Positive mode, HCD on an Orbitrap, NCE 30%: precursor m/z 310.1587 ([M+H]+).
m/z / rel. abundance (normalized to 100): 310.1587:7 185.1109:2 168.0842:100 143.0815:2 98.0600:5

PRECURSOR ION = C15H24N3O2S+
FORMULA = C15H23N3O2S
RDBE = 6
SMILES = C1(C(=O)NC(C)c2nc(C(C)(C)C)cs2)CCCC(=O)N1
